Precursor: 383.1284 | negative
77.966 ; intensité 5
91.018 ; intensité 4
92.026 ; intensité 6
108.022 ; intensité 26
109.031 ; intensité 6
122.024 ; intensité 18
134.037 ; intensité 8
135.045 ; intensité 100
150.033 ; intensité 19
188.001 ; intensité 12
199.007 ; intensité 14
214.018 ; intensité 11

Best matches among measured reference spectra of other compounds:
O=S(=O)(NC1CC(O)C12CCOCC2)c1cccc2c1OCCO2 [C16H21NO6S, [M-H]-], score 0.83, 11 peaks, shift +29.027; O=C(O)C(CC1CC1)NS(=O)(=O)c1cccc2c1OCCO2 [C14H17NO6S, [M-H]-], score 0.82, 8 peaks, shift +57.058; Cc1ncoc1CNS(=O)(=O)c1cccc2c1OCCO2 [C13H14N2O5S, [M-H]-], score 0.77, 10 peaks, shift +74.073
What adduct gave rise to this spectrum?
[M-H]-
Which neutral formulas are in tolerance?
C17H24N2O6S (+0.4 ppm), C19H26Cl2N2O2 (-3.8 ppm), C17H25ClN4O2S (-7.8 ppm), C10H25ClN10S2 (-9.6 ppm); 128 CHNOPSFCl formulas within 10 ppm
Empirical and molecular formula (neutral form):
C17H24N2O6S
Suggested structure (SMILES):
CCN(CC(=O)O)C1CCN(S(=O)(=O)c2cccc3c2OCCO3)CC1
Instrument:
Bruker timsTOF Pro 2
CE:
60 eV
Collision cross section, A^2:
182.4
